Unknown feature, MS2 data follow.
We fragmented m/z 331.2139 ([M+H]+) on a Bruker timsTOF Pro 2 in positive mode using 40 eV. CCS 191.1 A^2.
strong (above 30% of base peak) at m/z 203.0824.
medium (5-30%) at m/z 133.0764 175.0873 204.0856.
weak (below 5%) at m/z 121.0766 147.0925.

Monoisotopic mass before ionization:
330.2056
Formula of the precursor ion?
C18H27N4O2+
MS2 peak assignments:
203.0824 C11H11N2O2+; 175.0873 C10H11N2O+; 133.0764 C8H9N2+
Suggest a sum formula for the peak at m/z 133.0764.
C8H9N2+
Fragment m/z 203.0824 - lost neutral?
C7H16N2
Which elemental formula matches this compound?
C18H26N4O2
double_bond_equivalents:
8
What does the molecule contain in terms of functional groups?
amide; lactam; tertiary amine; aniline nitrogen; benzene ring; piperazine
What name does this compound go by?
5-methyl-8-(4-propylpiperazine-1-carbonyl)-2,3,4,5-tetrahydro-1H-1,5-benzodiazepin-2-one
Annotation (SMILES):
CCCN1CCN(C(=O)c2ccc3c(c2)NC(=O)CCN3C)CC1
